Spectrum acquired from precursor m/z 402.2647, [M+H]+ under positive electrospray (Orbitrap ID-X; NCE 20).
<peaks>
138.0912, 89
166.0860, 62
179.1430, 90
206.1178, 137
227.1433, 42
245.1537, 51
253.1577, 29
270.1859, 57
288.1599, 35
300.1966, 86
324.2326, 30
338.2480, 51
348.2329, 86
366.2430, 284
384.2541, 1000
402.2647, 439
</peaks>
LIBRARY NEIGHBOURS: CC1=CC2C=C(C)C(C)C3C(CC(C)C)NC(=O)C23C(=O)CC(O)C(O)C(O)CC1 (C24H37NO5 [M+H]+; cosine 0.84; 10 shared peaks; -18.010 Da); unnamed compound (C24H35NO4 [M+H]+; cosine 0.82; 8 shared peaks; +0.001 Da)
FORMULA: C24H35NO4
FRAGMENTS: 384.2541 C24H34NO3+; 366.2430 C24H32NO2+; 348.2329 C24H30NO+; 338.2480 C23H32NO+; 300.1966 C19H26NO2+; 270.1859 C18H24NO+; 206.1178 C12H16NO2+; 179.1430 C12H19O+
SMILES: CC1=CC2C=C(C)C(C)C3C(CC(C)C)NC(=O)C23C(=O)C=CC(O)C(O)CC1
NAME: Aspochalasin D
REPORTED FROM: Aspergillus microcysticus, Aspergillus flavipes and others
